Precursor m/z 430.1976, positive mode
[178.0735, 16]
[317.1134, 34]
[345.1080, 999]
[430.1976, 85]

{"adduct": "[M+H]+", "candidate_formulas": "C14H29ClFN7O5 (+0.1 ppm), C22H27N3O6 (+0.8 ppm), C17H28ClF4N5O (-3.6 ppm); 60 CHNOPSFCl formulas within 5 ppm", "formula": "C22H27N3O6", "smiles": "O=C(COc1coc(CN2CCN(C(=O)c3ccco3)CC2)cc1=O)N1CCCCC1", "instrument": "Orbitrap ID-X", "collision_energy": "NCE 20"}
